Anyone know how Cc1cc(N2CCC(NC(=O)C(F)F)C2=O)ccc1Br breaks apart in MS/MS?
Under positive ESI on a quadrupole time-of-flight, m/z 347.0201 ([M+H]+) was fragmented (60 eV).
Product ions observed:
m/z | intensità | assegnazione
89.0394 | 0.11 | 
90.0475 | 0.22 | 
91.0552 | 0.23 | 
92.0639 | 0.03 | 
118.0661 | 0.61 | C5H9FNO+
119.0741 | 0.59 | C5H10FNO+
130.0654 | 0.27 | C9H8N+
131.0743 | 0.02 | 
144.0817 | 0.56 | 
168.9654 | 0.36 | 
173.0842 | 0.03 | 
195.9759 | 0.13 | C8H7BrN+
197.9922 | 1.00 | 
